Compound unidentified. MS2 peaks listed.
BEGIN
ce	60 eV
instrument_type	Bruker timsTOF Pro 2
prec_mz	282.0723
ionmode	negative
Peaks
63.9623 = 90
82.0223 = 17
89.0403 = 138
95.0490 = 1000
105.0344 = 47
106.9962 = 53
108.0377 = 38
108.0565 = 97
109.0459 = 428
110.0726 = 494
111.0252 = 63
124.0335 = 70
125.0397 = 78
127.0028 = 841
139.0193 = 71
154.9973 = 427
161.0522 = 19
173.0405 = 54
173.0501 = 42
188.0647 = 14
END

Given [M-H]-, one obtains M = 282.0723 + 1.0073 = 283.0796 Da.
Against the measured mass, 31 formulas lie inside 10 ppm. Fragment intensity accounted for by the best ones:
C12H14FN3O2S +1.8 ppm, 100%
C9H15F2N3O3S -2.3 ppm, 100%
C10H19FNO3PS -4.1 ppm, 96%
C7H15ClFN7S +4.8 ppm, 96%
C9H12F3N3O4 +5.6 ppm, 97%
Explained-intensity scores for C12H14FN3O2S and C9H15F2N3O3S are indistinguishable; the molecular formula is C12H14FN3O2S (+1.8 ppm, RDBE 7).
MS2 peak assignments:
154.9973 C7H4FOS-, loss of C5H9N3O
127.0028 C6H4FS-, loss of C6H9N3O2
110.0726 C5H8N3-, loss of C7H5FO2S
109.0459 C7H6F-, loss of C5H7N3O2S
108.0565 C5H6N3-, loss of C7H7FO2S
106.9962 C6H3S-, loss of C6H10FN3O2
63.9623 O2S-, loss of C12H13FN3
Rough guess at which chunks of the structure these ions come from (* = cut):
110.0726 *Nc1cc(C)nn1C
109.0459 *c1cc(F)ccc1C
108.0565 *Nc1cc(C)nn1C
Our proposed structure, Fc1ccc(C)c(S(=O)(=O)Nc2cc(C)nn2C)c1, matches the formula C12H14FN3O2S.
